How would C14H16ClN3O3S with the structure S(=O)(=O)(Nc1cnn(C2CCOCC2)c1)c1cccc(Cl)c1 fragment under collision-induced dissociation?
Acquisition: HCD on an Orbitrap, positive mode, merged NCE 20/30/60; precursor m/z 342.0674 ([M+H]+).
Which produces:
S (> 30 %): [85.0646 [C5H9O+], 258.0097 [C9H9ClN3O2S+], 342.0661 [C14H17ClN3O3S+]]
M (5–30 %): [43.0177 [C2H3O+], 55.0540 [C4H7+], 57.0697 [C4H9+], 67.0539 [C5H7+], 82.0396 [C3H4N3+], 83.0476 [C3H5N3+], 270.0098 [C10H9ClN3O2S+]]
W (≤ 5 %): [56.0366, 65.0382 [C5H5+], 158.9661 [C6H4ClOS+], 166.0974 [C8H12N3O+]]
